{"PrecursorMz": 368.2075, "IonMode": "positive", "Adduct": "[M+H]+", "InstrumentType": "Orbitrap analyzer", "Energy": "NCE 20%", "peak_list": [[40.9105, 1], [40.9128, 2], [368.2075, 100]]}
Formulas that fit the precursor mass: C15H26ClN9 (+0.7 ppm), C12H26F5N5O2 (-1.2 ppm), C20H25N5O2 (-1.6 ppm); 19 CHNOPSFCl formulas within 5 ppm. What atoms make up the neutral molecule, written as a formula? C20H25N5O2. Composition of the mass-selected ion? C20H26N5O2+.
